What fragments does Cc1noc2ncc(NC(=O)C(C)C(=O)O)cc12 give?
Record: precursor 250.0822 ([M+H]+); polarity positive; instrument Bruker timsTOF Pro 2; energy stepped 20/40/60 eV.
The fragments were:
176.046, 1.00
206.093, 0.73
161.072, 0.32
150.067, 0.16
189.066, 0.16
250.083, 0.14
120.052, 0.13
135.056, 0.12
135.019, 0.11
147.056, 0.10
107.025, 0.10
121.043, 0.08
137.072, 0.07
93.046, 0.07
119.061, 0.07
